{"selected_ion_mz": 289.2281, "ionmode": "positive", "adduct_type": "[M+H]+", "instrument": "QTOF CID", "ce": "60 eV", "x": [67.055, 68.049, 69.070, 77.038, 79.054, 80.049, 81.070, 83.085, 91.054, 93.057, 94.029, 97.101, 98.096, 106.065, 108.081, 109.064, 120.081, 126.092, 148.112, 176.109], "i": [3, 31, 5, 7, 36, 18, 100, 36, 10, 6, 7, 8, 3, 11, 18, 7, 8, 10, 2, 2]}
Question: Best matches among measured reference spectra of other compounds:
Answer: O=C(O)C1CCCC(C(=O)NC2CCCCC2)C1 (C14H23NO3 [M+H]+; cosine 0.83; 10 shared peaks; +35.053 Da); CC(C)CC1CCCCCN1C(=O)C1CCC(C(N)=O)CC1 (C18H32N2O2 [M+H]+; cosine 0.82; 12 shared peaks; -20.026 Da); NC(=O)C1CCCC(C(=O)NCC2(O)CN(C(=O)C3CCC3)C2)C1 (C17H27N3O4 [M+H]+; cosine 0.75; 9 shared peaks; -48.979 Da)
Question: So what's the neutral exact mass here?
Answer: 288.2202
Question: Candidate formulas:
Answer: C15H29FN2O2 (-1.7 ppm), C18H28N2O (+2.3 ppm), C17H33ClO (-4.1 ppm); 6 CHNOPSFCl formulas within 10 ppm
Question: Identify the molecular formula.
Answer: C18H28N2O
Question: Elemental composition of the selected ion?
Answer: C18H29N2O+
Question: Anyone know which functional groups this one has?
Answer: amide
Question: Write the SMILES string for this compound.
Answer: CC1CCCCC1NC(=O)C1CCC(n2cccc2)CC1
